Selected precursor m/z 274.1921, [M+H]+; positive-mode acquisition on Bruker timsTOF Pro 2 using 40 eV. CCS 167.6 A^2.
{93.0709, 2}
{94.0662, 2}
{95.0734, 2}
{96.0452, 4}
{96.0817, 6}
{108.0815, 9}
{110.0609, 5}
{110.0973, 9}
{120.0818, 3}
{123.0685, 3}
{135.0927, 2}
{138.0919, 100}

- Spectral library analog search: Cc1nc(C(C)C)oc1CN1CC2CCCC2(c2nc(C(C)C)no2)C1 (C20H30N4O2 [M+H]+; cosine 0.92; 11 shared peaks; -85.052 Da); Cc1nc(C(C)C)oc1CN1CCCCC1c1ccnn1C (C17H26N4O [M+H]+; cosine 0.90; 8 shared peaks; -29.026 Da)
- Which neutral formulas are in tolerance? C13H24FN3O2 (-1.6 ppm), C16H23N3O (+2.6 ppm), C15H28ClNO (-4.1 ppm), C11H23F4N3 (+7.4 ppm), C13H27N3OS (-9.7 ppm); 7 CHNOPSFCl formulas within 10 ppm
- Which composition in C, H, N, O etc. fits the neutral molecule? C16H23N3O
- Which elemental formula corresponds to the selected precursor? C16H24N3O+
- What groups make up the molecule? tertiary amine, pyrrolidine
- What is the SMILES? Cc1nc(C(C)C)oc1CN1CCCC1c1ccc[nH]1
